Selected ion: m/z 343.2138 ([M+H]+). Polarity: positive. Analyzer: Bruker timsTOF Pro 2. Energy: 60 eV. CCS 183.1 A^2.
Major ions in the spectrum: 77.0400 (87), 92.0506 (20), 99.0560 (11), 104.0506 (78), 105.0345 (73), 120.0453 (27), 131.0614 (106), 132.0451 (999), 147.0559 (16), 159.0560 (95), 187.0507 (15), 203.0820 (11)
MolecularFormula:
C19H26N4O2
Can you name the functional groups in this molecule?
amide; tertiary amine; benzene ring; piperidine
Give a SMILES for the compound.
CCC1CCCCN1CCNC(=O)Cn1ncc(=O)c2ccccc21
